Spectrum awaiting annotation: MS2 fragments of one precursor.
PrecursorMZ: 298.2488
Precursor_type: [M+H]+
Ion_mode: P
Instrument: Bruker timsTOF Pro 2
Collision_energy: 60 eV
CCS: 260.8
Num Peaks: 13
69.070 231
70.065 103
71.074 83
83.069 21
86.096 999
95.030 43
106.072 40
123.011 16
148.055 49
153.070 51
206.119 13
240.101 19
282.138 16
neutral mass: 297.2416
precursor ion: C16H32N3O2+
fragments: 86.096 C5H12N+; 71.074 C4H9N+; 70.065 C4H8N+; 69.070 C5H9+
formula: C16H31N3O2
rdbe: 3
groups: amide, urea, long alkyl chain
smiles: CC(C)(C)C(NC(=O)NCC1CCCCCCC1)C(N)=O
name: (2S)-2-{[(cyclooctylmethyl)carbamoyl]amino}-3,3-dimethylbutanamide
